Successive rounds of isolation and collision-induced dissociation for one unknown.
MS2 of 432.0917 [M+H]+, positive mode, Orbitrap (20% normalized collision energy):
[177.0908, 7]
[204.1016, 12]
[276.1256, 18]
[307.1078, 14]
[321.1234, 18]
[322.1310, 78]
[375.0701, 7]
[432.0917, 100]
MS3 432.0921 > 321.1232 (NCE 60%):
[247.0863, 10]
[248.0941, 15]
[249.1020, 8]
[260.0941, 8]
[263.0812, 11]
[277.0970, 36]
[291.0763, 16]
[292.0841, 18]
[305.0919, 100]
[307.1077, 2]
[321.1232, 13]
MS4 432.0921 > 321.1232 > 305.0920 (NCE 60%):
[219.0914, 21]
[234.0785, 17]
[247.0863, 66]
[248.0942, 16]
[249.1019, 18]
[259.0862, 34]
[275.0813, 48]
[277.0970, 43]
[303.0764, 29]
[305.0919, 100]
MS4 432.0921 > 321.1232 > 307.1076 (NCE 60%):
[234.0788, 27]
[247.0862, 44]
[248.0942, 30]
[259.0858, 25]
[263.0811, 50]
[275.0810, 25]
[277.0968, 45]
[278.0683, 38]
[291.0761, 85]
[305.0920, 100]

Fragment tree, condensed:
C20H23BrN3O3+ -(CH6BrN)-> C19H17N2O3+ -(CH4)-> C18H13N2O3+
C20H23BrN3O3+ -(CH6BrN)-> C19H17N2O3+ -(CH2)-> C18H15N2O3+
What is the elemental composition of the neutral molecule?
C20H22BrN3O3
Compound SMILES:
CNC(=O)N1N=C(c2ccc(Br)cc2)c2cc(OC)c(OC)cc2CC1C
